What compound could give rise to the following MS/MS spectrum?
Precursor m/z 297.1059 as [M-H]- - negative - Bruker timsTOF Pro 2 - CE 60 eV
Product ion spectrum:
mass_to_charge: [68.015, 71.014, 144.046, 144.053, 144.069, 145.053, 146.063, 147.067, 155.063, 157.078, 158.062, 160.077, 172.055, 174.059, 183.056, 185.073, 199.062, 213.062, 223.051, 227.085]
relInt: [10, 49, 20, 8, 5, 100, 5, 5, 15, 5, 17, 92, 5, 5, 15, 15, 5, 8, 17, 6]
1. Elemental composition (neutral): C14H16F2N2O3
2. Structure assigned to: N-(3,3-difluoro-2-hydroxypropyl)-1-methyl-2-oxo-1,2,3,4-tetrahydroquinoline-6-carboxamide
3. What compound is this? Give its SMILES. CN1C(=O)CCc2cc(C(=O)NCC(O)C(F)F)ccc21
